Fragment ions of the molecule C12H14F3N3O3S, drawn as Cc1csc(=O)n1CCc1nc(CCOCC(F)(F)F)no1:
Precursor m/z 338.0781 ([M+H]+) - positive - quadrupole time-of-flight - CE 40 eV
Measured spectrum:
70.0288	33
72.0445	27
116.0175	467
118.0134	21
123.0561	999
127.0374	46	C4H6F3O+
128.0327	106
132.0263	26
152.0322	206
169.0587	255	C5H8F3N2O+
223.0692	800	C8H10F3N2O2+
Collision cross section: 163.1
